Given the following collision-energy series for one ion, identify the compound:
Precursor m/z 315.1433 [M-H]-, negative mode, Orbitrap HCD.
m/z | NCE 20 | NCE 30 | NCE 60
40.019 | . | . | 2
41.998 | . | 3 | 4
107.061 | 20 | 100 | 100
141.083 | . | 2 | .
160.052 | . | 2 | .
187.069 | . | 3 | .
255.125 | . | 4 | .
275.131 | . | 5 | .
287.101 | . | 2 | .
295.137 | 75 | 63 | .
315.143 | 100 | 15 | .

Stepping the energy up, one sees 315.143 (C14H18F3N4O-) lose its lead to 107.061 (C6H7N2-).
Question: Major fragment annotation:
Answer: 295.137 C14H17F2N4O-; 107.061 C6H7N2-
Question: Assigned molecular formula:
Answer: C14H19F3N4O
Question: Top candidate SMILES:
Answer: n1c(C)ncc(C(=O)NC2CCCN(CC(F)(F)F)C2)c1C
